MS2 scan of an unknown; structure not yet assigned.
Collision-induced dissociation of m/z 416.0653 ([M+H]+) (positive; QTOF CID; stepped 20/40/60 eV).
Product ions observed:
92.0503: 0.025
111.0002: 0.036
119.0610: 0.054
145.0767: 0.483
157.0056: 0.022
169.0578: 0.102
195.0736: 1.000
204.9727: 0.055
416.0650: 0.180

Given [M+H]+, one obtains M = 416.0653 - 1.0073 = 415.0580 Da.
Accurate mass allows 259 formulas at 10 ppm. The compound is C17H16ClF2N3O3S (+2.7 ppm, 10 rings plus double bonds).
Going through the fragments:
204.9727 C7H6ClO3S+, loss of C10H11F2N3
195.0736 C10H9F2N2+, loss of C7H8ClNO3S
169.0578 C8H7F2N2+, loss of C9H10ClNO3S
Taken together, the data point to COc1cc(Cl)ccc1S(=O)(=O)NC(C)c1nc2ccccc2n1C(F)F (C17H16ClF2N3O3S).
